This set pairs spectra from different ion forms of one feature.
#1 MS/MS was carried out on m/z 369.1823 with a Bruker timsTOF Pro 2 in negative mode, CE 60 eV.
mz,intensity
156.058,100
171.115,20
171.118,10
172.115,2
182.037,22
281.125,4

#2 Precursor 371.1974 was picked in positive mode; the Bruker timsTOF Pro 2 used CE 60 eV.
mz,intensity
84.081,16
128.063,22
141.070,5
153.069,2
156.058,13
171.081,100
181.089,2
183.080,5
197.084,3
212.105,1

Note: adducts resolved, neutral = 370.1896 from 369.1823 as [M-H]-, 370.1901 from 371.1974 as [M+H]+.
What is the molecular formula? C21H26N2O4. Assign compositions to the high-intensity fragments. from the [M+H]+ precursor, 171.081 C12H11O+, 156.058 C11H8O+, 141.070 C11H9+, 128.063 C10H8+, 84.081 C5H10N+. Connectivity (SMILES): COc1ccc2cccc(CC(=O)N3CCC(N(C)CC(=O)O)CC3)c2c1.
